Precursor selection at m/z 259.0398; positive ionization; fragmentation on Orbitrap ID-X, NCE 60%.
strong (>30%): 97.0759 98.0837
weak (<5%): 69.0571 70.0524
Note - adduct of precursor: [M+H]+. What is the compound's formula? C11H12Cl2N2O. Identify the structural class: Benzenoids > Benzene and substituted derivatives > Halobenzenes. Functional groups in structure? benzene ring, aryl chloride. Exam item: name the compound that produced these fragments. Lofexidine. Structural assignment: CC(Oc1c(Cl)cccc1Cl)C1=NCCN1.
